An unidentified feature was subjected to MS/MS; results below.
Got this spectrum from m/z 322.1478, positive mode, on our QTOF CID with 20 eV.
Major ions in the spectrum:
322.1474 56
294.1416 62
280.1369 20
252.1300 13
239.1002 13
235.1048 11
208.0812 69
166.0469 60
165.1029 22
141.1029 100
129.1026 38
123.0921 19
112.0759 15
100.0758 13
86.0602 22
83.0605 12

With [M+H]+ as the ion type, we get M = 322.1478 - 1.0073 = 321.1405.
Mass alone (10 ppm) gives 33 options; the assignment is C15H17F2N5O, error +1.3 ppm, RDBE 9.
Breaking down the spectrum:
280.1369 C13H16F2N5+, loss of ketene (C2H2O)
141.1029 C7H13N2O+, loss of C8H5F2N3
129.1026 C6H13N2O+, loss of C9H5F2N3
123.0921 C7H11N2+, loss of C8H7F2N3O
112.0759 C6H10NO+, loss of C9H8F2N4
100.0758 C5H10NO+, loss of C10H8F2N4
86.0602 C4H8NO+, loss of C11H10F2N4
83.0605 C4H7N2+, loss of C11H11F2N3O
Portions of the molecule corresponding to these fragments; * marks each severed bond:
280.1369 *N1CCN(Cc2cn(-c3cc(F)ccc3F)nn2)CC1
141.1029 *CN1CCN(C(C)=O)CC1
129.1026 *N1CCN(C(C)=O)CC1
112.0759 *CCN(CC*)C(C)=O
Verdict: CC(=O)N1CCN(Cc2cn(-c3cc(F)ccc3F)nn2)CC1 (formula C15H17F2N5O).
